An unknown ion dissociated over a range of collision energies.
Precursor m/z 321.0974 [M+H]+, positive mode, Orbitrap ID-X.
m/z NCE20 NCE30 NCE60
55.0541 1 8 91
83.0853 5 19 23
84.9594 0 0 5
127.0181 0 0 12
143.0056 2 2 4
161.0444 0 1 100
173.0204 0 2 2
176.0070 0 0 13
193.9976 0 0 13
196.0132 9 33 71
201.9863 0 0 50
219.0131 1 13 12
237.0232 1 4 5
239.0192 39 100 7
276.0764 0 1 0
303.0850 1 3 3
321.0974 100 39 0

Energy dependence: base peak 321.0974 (C14H17ClF3N2O+) at low CE -> 161.0444 (C7H6F3N+) at high CE.
Formula: C14H16ClF3N2O
Smiles: O=C(Nc1ccc(Cl)c(C(F)(F)F)c1)NC1CCCCC1
